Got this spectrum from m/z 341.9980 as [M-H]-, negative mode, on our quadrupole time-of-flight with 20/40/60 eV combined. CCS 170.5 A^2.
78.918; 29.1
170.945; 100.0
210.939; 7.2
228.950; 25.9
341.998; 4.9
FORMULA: C13H14BrNO5
SMILES: O=C(O)C1COCCN1C(=O)COc1cccc(Br)c1
